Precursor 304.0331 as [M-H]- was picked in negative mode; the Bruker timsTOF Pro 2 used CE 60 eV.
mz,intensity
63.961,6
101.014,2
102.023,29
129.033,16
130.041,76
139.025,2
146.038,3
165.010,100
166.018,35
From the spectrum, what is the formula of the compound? C11H13ClFN3O2S
Resolved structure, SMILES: O=S(=O)(CCCCF)Nc1ccc(Cl)c2cn[nH]c12
